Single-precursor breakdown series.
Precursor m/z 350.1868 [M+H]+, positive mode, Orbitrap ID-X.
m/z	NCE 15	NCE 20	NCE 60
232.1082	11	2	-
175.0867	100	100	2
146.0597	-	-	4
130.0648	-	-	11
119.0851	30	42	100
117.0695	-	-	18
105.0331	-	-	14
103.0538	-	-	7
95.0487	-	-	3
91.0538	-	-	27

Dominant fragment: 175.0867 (C10H11N2O+) at low energy, 119.0851 (C9H11+) at high energy.
fragments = 232.1082 C12H14N3O2+, 175.0867 C10H11N2O+, 130.0648 C9H8N+, 119.0851 C9H11+, 117.0695 C9H9+, 91.0538 C7H7+
formula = C21H23N3O2
smiles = Cc1ccc(C(C)N(C)C(=O)NCc2cc(-c3ccccc3)on2)cc1
